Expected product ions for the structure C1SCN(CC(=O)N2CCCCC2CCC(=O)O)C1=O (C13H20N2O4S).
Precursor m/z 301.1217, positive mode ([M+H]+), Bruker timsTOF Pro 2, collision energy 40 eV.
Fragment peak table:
strong (>30%): 88.0219 [C3H6NS+] 116.0171 [C4H6NOS+] 140.1078 [C8H14NO+]
medium (5-30%): 144.0123 [C5H6NO2S+] 158.1182 [C8H16NO2+]
weak (<5%): 95.0861 [C7H11+] 122.0978 [C8H12N+] 123.0810 [C8H11O+] 170.1183 [C9H16NO2+]
